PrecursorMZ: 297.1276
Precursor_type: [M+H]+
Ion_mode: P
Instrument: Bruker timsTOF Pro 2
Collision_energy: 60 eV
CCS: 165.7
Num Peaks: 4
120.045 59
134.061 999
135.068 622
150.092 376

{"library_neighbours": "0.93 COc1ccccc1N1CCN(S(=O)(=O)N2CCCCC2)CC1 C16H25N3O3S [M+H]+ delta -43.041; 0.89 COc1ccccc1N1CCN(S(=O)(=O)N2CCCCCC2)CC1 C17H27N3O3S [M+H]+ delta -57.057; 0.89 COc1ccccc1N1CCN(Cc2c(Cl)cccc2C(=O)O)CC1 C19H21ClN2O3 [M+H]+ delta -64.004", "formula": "C14H20N2O3S", "fragments": "150.092 C9H12NO+, 135.068 C8H9NO+, 134.061 C8H8NO+, 120.045 C7H6NO+", "name": "1-(cyclopropanesulfonyl)-4-(2-methoxyphenyl)piperazine", "smiles": "COc1ccccc1N1CCN(S(=O)(=O)C2CC2)CC1"}
